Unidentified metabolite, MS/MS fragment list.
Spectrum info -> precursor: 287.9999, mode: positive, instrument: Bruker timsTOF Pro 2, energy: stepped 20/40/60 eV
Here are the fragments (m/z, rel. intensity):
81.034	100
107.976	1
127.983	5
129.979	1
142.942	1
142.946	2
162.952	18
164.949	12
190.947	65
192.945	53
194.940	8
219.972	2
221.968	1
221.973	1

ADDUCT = [M+H]+
NEUTRAL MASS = 286.9916
FORMULA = C12H8Cl2FNO2
RDBE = 8
SMILES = c1(C(=O)NCc2ccco2)cc(F)c(Cl)cc1Cl
